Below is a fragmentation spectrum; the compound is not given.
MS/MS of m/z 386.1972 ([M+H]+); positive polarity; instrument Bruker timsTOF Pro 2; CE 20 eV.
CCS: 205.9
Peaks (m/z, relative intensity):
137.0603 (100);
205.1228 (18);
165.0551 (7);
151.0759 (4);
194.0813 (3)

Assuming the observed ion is [M+H]+, M is 386.1972 - 1.0073 = 385.1899 Da.
Got 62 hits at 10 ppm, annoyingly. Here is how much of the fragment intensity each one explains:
C19H28FNO6 -0.4 ppm, 100%
C15H27N7O3S +0.8 ppm, 100%
C22H27NO5 +2.6 ppm, 100%
Tied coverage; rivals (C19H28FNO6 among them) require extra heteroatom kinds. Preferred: C22H27NO5, +2.6 ppm, RDBE 10.
Fragment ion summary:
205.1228 C13H17O2+, loss of C9H11NO3
165.0551 C9H9O3+, loss of C13H19NO2
151.0759 C9H11O2+, loss of C13H17NO3
137.0603 C8H9O2+, loss of C14H19NO3
Identified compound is N-{[4-(cyclopentyloxy)-3-methoxyphenyl]methyl}-3,5-dimethoxybenzamide; C22H27NO5; COc1cc(OC)cc(C(=O)NCc2ccc(OC3CCCC3)c(OC)c2)c1
